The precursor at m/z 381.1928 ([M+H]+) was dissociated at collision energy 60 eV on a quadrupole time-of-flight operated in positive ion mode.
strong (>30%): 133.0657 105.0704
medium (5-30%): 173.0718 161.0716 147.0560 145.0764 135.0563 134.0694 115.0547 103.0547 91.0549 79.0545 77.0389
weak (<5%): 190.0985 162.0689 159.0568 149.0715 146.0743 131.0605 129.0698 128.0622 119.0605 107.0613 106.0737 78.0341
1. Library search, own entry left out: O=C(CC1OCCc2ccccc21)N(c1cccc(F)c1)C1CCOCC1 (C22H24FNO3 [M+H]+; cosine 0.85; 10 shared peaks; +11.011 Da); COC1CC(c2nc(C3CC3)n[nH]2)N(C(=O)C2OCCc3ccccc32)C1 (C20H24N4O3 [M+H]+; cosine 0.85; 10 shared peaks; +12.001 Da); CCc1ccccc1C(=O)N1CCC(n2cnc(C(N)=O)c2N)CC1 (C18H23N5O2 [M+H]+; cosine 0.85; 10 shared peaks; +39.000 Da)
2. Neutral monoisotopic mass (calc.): 380.1848
3. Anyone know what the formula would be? C21H24N4O3
4. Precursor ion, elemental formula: C21H25N4O3+
5. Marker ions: 91.0549 = benzyl/tropylium, 77.0389 = phenyl
6. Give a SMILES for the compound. NC(=O)c1cccnc1N1CCN(C(=O)CC2OCCc3ccccc32)CC1
